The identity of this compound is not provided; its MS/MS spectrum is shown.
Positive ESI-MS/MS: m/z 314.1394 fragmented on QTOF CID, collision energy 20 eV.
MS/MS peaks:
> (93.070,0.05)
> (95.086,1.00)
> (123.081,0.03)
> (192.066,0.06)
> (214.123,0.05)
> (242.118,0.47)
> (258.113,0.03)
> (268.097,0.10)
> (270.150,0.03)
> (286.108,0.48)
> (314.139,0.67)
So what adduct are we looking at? [M+H]+
Exact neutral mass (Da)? 313.1314
Precursor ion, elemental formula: C18H20NO4+
Which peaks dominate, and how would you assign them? 286.108 C16H16NO4+, 242.118 C15H16NO2+, 95.086 C7H11+
Annotation, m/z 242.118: C15H16NO2+
Which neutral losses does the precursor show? C2H4 (ethylene) to 286.108
Chemical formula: C18H19NO4
What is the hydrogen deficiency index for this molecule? 10
Functional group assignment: ester, imide, benzene ring
Compound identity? ethyl 4-(5-methyl-1,3-dioxo-2,3,3a,4,7,7a-hexahydro-1H-isoindol-2-yl)benzoate
Structure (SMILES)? CCOC(=O)c1ccc(N2C(=O)C3CC=C(C)CC3C2=O)cc1
